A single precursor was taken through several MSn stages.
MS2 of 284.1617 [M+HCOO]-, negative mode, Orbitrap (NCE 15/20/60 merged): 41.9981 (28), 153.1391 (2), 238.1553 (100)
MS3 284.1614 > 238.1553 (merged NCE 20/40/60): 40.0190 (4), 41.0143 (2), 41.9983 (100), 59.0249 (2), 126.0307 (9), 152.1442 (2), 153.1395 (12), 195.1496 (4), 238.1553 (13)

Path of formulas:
C13H22N3O4- -(CH2O2)-> C12H20N3O2-
FORMULA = C12H21N3O2
SMILES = CCCCCCCCNc1cc(=O)[nH]c(=O)[nH]1
